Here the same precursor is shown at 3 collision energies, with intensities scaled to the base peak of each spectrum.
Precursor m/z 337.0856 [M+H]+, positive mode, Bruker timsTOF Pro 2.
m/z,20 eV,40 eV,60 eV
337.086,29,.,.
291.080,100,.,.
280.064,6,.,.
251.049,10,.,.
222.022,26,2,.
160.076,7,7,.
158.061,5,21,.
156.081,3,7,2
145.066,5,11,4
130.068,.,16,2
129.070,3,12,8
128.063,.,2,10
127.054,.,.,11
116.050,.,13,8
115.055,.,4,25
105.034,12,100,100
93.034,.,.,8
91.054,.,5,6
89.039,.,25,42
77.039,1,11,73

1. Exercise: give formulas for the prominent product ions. 291.080 C14H15N2O3S+; 222.022 C10H8NO3S+; 158.061 C10H8NO+; 116.050 C8H6N+; 77.039 C6H5+
2. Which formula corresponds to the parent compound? C15H16N2O5S
3. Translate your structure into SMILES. C=CCN(CC(=O)O)S(=O)(=O)c1nc(C)oc1-c1ccccc1
